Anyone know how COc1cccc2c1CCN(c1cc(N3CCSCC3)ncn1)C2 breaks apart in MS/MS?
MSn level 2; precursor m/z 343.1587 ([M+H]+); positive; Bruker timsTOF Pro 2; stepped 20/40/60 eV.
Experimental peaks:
m/z 105.070 (2) [C8H9+]  123.067 (3) [C5H7N4+]  135.074 (9)  149.083 (3) [C7H9N4+]  153.030 (6)  181.056 (8) [C7H9N4S+]  209.086 (29) [C9H13N4S+]  255.124 (3) [C14H15N4O+]  267.125 (3) [C15H15N4O+]  269.140 (4) [C15H17N4O+]  283.156 (3) [C16H19N4O+]  315.128 (2) [C16H19N4OS+]  327.129 (3) [C17H19N4OS+]  343.160 (100) [C18H23N4OS+]
Ion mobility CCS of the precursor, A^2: 188.5
